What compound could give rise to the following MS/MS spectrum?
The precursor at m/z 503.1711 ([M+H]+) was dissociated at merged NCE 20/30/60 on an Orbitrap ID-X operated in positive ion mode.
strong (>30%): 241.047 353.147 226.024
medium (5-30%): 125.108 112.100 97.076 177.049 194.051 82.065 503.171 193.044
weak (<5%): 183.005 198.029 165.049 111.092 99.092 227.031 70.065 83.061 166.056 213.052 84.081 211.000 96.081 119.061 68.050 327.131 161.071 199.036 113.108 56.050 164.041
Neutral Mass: 502.1643
Precursor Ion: C23H31N6OS3+
Fragments: 353.147 C16H25N4OS2+, 241.047 C10H13N2OS2+, 125.108 C7H13N2+, 112.100 C6H12N2+, 97.076 C5H9N2+
Formula: C23H30N6OS3
Rdbe: 12
Class: Carboxylic acids and derivatives / Amino acids, peptides, and analogues
Groups: amide, tertiary amine, thioether, benzene ring, pyridine, piperazine, imidazole
Smiles: CSc1cc(C)nc(SC)c1NC(=O)CN1CCN(CCSc2nc3ccccc3[nH]2)CC1
